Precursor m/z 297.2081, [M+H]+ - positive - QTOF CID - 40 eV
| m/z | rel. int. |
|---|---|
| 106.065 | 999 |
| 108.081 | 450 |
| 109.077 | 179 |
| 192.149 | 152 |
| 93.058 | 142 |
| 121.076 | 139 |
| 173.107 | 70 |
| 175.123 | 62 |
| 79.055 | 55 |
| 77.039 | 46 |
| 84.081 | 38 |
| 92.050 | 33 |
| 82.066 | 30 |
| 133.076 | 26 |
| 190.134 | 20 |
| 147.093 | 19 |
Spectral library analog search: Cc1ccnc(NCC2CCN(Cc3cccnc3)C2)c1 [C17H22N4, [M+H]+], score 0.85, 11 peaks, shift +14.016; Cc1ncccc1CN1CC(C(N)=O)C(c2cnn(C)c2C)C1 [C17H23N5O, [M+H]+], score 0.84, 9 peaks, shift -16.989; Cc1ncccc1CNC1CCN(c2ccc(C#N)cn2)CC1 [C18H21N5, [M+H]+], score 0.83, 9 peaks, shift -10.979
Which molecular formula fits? C18H24N4
Which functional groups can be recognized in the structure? tertiary amine; pyridine; pyrrolidine
Write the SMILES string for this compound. Cc1ccnc(NCC2CCN(Cc3cccnc3C)C2)c1
